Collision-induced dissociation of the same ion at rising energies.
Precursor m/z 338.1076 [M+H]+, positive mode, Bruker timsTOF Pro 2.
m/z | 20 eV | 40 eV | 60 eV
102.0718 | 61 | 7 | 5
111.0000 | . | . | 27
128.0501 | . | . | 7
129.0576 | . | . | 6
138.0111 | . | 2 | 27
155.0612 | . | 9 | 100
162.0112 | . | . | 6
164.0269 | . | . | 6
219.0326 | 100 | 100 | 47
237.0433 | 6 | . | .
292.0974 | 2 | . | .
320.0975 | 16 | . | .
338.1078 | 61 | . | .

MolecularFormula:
C16H17ClFN3O2
Any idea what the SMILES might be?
Cc1cn(-c2ccccc2Cl)nc1C(=O)N1CC(F)CC1CO
